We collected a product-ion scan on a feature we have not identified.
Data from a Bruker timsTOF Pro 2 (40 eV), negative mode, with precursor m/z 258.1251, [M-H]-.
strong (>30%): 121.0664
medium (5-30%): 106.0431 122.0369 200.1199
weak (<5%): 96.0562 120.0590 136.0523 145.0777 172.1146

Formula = C14H17N3O2
Smiles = Cc1cc(C)cc(OCC(=O)Nc2cc(C)n[nH]2)c1
